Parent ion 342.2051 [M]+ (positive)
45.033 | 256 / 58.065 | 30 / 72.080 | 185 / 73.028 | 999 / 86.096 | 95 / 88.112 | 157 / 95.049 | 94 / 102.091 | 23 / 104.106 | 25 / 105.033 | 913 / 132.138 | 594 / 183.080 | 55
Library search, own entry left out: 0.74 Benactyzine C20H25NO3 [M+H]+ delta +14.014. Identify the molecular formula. C21H28NO3+. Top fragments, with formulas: 132.138 C7H18NO+, 105.033 C7H5O+, 73.028 C3H5O2+. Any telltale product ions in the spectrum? 104.106 = choline. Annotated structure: CC[N+](C)(CC)CCOC(=O)C(O)(c1ccccc1)c1ccccc1. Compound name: Methylbenactyzium. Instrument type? Orbitrap ID-X. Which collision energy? 60% (normalized).
